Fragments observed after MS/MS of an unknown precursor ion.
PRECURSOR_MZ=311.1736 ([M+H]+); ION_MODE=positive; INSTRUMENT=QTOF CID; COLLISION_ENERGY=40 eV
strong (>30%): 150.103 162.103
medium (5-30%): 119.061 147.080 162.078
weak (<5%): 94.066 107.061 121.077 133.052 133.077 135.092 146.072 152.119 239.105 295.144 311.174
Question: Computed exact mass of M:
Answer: 310.1654
Question: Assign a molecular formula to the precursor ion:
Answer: C15H19N8+
Question: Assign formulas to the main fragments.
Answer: 162.103 C9H12N3+, 162.078 C7H8N5+, 152.119 C8H14N3+, 150.103 C8H12N3+, 147.080 C8H9N3+, 135.092 C8H11N2+, 119.061 C7H7N2+
Question: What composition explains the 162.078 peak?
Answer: C7H8N5+
Question: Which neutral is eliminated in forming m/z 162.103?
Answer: C6H7N5
Question: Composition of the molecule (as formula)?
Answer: C15H18N8
Question: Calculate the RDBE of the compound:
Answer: 11
Question: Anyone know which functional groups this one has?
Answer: pyrazole, pyrimidine
Question: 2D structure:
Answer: c1nc(N2CCc3ncnc(N(C)C)c3C2)c2cnn(C)c2n1
